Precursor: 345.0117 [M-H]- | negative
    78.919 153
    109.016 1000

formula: C13H11BrN6O
fragments: 109.016 C3HN4O-, 78.919 Br-
diagnostic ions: 78.919 = bromide
smiles: n1c[nH]c(NC(=O)c2cc(C)n(-c3ccc(Br)cc3)n2)n1
instrument: Bruker timsTOF Pro 2
collision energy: 60 eV
ccs: 173.3
